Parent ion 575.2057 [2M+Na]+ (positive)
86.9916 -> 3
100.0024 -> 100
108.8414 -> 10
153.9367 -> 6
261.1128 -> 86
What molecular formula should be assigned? C15H14F2N2O
MS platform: Bruker timsTOF Pro 2
Which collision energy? 60 eV
Collision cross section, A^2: 282.3
